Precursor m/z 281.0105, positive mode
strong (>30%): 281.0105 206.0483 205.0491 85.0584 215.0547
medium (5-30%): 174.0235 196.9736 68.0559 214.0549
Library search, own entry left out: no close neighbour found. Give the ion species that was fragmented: [M+Na]+. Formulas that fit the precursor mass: C11H6N4O2S (+0.5 ppm), C8H7FN4O3S (-3.9 ppm), C6HF3N8O (-4.9 ppm); 17 CHNOPSFCl formulas within 5 ppm. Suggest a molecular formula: C11H6N4O2S. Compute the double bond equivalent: 11. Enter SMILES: c1coc(-c2nn3c(-c4ccco4)nnc3s2)c1. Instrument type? Orbitrap ID-X. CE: NCE 15/20/60 merged.
